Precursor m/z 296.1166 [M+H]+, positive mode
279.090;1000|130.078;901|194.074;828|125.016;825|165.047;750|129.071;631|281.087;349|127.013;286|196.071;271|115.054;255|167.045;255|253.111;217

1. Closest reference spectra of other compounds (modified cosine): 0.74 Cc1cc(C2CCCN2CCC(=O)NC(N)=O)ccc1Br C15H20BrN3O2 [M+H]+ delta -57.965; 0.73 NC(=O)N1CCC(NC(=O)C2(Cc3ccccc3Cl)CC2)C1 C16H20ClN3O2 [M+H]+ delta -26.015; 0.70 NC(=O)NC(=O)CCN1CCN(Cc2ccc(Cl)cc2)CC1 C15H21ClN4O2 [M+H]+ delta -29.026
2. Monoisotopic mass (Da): 295.1088
3. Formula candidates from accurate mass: C14H18ClN3O2 (+1.9 ppm), C12H17N5O2S (-3.3 ppm), C8H18F4N3O2P (+6.9 ppm), C15H13N5O2 (+8.1 ppm), C9H15F6N3O (-8.8 ppm); 31 CHNOPSFCl formulas within 10 ppm
4. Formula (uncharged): C14H18ClN3O2
5. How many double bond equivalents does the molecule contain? 7
6. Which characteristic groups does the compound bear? amide, imide, tertiary amine, urea, benzene ring, pyrrolidine, aryl chloride
7. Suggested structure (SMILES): NC(=O)NC(=O)CCN1CCCC1c1ccc(Cl)cc1
8. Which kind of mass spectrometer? Bruker timsTOF Pro 2
9. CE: stepped 20/40/60 eV
10. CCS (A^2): 166.3
